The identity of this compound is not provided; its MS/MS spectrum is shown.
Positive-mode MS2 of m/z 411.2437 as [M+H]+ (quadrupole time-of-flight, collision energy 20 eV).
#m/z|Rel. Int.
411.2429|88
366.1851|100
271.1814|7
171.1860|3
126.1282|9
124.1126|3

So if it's [M+H]+, the molecule itself is 411.2437 - 1.0073 = 410.2364 Da.
59 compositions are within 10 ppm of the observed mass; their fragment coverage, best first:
C28H30N2O +1.5 ppm, 100%
C20H34N4O3S +3.1 ppm, 100%
C23H30F4N2 +4.7 ppm, 100%
The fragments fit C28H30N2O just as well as C20H34N4O3S, but the true formula is C20H34N4O3S (+3.1 ppm, RDBE 6).
Top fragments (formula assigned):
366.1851 C18H28N3O3S+, loss of dimethylamine or ethylamine (C2H7N)
271.1814 C17H23N2O+, loss of C3H12N2O2S
171.1860 C10H23N2+, loss of C10H12N2O3S
126.1282 C8H16N+, loss of C12H19N3O3S
124.1126 C8H14N+, loss of C12H21N3O3S
ID: S(=O)(=O)(Cc1ccc(CNC(=O)NCC2(N(C)C)CCCCCC2)cc1)NC  FORMULA: C20H34N4O3S
